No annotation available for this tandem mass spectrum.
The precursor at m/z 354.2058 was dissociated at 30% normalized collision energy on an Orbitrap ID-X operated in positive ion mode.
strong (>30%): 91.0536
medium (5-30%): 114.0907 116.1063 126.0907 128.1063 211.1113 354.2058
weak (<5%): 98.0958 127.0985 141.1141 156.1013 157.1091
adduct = [M+H]+
diagnostic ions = 91.0536 = benzyl/tropylium
formula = C22H27NO3
rdbe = 10
smiles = Cc1ccccc1OCC(=O)N1CCCC(COCc2ccccc2)C1
